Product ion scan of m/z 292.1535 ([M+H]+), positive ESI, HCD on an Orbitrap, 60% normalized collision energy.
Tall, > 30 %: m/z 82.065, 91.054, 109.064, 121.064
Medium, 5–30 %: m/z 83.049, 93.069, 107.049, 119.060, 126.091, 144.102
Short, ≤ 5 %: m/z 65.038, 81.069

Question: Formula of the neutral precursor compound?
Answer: C16H21NO4
Question: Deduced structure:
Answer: COc1ccccc1CC(=O)N1CCC(CC(=O)O)CC1
